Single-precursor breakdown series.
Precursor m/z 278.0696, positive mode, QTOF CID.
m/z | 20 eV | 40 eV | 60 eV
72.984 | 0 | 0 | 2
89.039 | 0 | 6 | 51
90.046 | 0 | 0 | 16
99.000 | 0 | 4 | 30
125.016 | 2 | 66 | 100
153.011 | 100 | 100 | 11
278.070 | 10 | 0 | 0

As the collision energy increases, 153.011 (C8H6ClO+) gives way to 125.016 (C7H6Cl+) as the dominant ion.
Adduct: [M+H]+
Fragments: 153.011 C8H6ClO+; 125.016 C7H6Cl+; 90.046 C7H6+; 89.039 C7H5+
Formula: C13H12ClN3O2
Smiles: Cc1cc(NC(=O)c2cccc(C)c2Cl)nc(=O)[nH]1
